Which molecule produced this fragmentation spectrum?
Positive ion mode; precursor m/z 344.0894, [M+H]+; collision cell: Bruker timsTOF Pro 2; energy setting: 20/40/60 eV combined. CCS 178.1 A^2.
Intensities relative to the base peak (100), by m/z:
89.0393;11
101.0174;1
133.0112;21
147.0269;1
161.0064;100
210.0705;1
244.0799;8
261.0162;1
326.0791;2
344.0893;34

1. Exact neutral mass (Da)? 343.0813
2. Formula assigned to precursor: C17H18N3OS2+
3. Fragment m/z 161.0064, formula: C9H5OS+
4. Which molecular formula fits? C17H17N3OS2
5. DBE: 11
6. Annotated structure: O=C(c1cc2ccccc2s1)N1CCC(Nc2nccs2)CC1
